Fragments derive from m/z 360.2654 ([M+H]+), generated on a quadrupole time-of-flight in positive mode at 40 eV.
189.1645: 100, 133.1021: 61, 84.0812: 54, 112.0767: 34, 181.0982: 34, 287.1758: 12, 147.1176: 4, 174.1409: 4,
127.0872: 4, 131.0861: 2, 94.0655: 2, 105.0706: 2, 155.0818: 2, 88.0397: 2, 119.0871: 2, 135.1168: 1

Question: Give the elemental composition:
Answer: C21H33N3O2
Question: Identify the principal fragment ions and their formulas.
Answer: 189.1645 C14H21+, 133.1021 C10H13+, 84.0812 C5H10N+
Question: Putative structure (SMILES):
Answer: Cc1cc(C(C)(C)C)cc(C)c1CCNC(=O)C1CCN(C(N)=O)CC1
